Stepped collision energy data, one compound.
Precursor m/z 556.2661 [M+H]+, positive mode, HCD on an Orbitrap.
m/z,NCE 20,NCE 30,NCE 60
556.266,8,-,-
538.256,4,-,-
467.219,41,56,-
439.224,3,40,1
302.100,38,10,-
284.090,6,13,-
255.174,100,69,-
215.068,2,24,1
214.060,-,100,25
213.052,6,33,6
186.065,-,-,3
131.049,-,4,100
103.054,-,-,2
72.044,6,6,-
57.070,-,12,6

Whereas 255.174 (C18H23O+) is the most intense fragment under gentle conditions, 131.049 (C9H7O+) prevails under harsh ones.
What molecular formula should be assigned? C32H36F3NO4. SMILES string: Cc1cc(OC(CCC(F)(F)F)c2ccc(C(=O)NCCC(=O)O)cc2)cc(C)c1-c1ccc(C(C)(C)C)cc1. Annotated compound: Adomeglivant.
